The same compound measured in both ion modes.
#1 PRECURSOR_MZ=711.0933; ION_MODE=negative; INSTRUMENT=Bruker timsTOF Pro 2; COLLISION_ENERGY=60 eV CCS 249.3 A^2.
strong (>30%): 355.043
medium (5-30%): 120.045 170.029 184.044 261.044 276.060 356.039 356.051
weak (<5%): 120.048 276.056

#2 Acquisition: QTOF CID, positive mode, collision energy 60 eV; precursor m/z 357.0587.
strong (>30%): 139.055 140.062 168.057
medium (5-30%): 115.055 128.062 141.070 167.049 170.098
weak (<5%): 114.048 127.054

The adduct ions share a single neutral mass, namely 356.0503 from 711.0933 as [2M-H]-, 356.0514 from 357.0587 as [M+H]+.
Formula: C14H16N2O5S2. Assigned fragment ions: from the [M+H]+ precursor, 168.057 C12H8O+; 167.049 C12H7O+; 141.070 C11H9+; 140.062 C11H8+; 139.055 C11H7+. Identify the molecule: N-methyl-4-[4-(methylsulfamoyl)phenoxy]benzene-1-sulfonamide. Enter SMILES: CNS(=O)(=O)c1ccc(Oc2ccc(S(=O)(=O)NC)cc2)cc1.
